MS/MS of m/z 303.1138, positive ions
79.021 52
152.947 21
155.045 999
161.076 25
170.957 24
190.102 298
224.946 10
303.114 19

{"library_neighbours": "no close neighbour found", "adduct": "[M+H]+", "neutral_mass": "302.1067", "formula": "C16H15FN2O3", "precursor_ion": "C16H16FN2O3+", "fragments": "190.102 C12H13FN+, 155.045 C6H7N2O3+", "smiles": "O=C(O)c1coc(CN2CC=C(c3ccc(F)cc3)CC2)n1", "instrument": "Orbitrap ID-X", "collision_energy": "20% (normalized)"}
